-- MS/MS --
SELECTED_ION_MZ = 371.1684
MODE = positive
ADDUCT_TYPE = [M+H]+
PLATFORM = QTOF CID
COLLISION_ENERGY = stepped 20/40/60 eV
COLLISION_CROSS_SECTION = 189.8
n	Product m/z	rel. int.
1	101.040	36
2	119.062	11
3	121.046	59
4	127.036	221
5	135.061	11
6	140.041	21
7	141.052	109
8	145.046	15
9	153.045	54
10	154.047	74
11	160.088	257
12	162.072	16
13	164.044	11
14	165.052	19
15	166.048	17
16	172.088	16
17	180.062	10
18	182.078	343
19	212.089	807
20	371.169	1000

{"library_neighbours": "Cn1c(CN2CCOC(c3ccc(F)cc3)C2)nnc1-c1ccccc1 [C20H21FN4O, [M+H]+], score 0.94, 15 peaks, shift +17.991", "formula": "C20H20F2N4O", "precursor_ion": "C20H21F2N4O+", "fragments": "212.089 C11H12F2NO+; 182.078 C10H10F2N+; 154.047 C8H6F2N+; 153.045 C10H5N2+; 141.052 C8H7F2+; 127.036 C7H5F2+", "smiles": "Cn1c(CN2CCOC(c3ccc(F)cc3F)C2)nnc1-c1ccccc1"}
